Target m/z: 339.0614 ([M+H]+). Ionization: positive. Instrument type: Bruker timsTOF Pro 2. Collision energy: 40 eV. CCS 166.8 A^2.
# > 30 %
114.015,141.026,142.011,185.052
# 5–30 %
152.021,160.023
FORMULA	C15H12F2N2O3S
GROUPS	amide, sulfone, benzene ring, pyridine, aryl fluoride
SMILES	O=C(c1ncc(F)cc1F)N1CCS(=O)(=O)c2ccccc2C1
